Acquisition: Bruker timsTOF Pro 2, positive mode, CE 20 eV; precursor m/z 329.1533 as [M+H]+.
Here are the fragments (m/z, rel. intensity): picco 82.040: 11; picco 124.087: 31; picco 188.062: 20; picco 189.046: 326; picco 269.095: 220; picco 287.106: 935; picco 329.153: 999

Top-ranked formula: C16H17FN6O
Which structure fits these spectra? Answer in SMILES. c1(CNC(=O)c2ccn(-c3cccc(F)c3)n2)nncn1C(C)C
Name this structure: 1-(3-fluorophenyl)-N-{[4-(propan-2-yl)-4H-1,2,4-triazol-3-yl]methyl}-1H-pyrazole-3-carboxamide
